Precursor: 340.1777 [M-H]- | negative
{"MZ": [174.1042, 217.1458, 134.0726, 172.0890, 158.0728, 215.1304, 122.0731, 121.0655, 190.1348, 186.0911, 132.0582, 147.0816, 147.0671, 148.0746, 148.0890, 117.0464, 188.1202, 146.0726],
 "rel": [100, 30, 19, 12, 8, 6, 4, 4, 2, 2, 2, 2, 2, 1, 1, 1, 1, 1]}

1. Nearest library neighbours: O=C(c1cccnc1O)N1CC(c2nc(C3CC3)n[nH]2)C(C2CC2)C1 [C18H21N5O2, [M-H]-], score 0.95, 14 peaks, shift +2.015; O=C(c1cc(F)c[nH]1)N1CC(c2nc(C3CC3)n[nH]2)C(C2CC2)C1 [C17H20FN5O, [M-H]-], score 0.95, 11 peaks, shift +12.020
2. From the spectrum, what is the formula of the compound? C18H23N5O2
3. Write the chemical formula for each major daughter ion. 217.1458 C12H17N4-; 215.1304 C12H15N4-; 174.1042 C10H12N3-; 172.0890 C10H10N3-; 158.0728 C9H8N3-; 134.0726 C7H8N3-; 122.0731 C6H8N3-; 121.0655 C8H9O-
4. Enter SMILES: Cc1cc(CC(=O)N2CC(c3nc(C4CC4)n[nH]3)C(C3CC3)C2)no1
5. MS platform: Bruker timsTOF Pro 2
6. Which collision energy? 60 eV
7. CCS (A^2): 196.2
